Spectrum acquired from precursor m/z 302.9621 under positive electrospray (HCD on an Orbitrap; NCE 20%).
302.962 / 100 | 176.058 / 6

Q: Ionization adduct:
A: [M+H]+
Q: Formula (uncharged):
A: C9H7IN2O2
Q: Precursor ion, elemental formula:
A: C9H8IN2O2+
Q: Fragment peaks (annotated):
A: 176.058 C9H8N2O2+
Q: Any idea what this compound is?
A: Methyl 3-iodoimidazo[1,2-a]pyridine-6-carboxylate
Q: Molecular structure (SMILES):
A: COC(=O)c1ccc2ncc(I)n2c1
